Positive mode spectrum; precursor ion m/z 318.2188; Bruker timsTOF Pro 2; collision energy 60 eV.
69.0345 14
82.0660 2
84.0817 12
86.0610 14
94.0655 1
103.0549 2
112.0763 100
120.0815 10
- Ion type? [M+H]+
- Possible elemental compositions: C18H27N3O2 (+3.8 ppm), C8H25F2N9O2 (+5.0 ppm), C13H28ClN7 (+6.5 ppm), C13H27F4N3O (+7.9 ppm), C23H27N (-8.9 ppm); 13 CHNOPSFCl formulas within 10 ppm
- What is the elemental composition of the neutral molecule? C18H27N3O2
- Identify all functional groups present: amide, lactam, tertiary amine, benzene ring
- Structure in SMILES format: CC(CC(=O)Nc1ccc(CCN(C)C)cc1)N1CCCC1=O
